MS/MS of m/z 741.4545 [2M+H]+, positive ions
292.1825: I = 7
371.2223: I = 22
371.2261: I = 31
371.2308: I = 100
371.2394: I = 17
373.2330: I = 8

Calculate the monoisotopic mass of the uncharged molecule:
370.2230
Based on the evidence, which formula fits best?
C18H26N8O
Proposed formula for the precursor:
C36H53N16O2+
Can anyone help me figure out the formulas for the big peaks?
371.2308 C18H27N8O+
Instrument:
Bruker timsTOF Pro 2
CE:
20 eV
CCS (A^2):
266.6
